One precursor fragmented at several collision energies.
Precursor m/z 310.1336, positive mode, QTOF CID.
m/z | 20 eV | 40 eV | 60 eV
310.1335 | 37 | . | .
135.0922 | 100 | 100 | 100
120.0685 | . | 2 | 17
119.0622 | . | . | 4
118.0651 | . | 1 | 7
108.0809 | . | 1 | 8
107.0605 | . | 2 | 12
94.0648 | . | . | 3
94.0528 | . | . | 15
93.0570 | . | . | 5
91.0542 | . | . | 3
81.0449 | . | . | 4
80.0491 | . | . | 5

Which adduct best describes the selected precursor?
[M+H]+
Product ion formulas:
135.0922 C8H11N2+; 120.0685 C7H8N2+; 107.0605 C6H7N2+; 94.0528 C5H6N2+
What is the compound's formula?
C13H19N5O2S
Can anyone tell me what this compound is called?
N-({5H,6H,7H,8H-imidazo[1,2-a]pyridin-2-yl}methyl)-1,2-dimethyl-1H-imidazole-4-sulfonamide
Annotation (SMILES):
Cc1nc(S(=O)(=O)NCc2cn3c(n2)CCCC3)cn1C
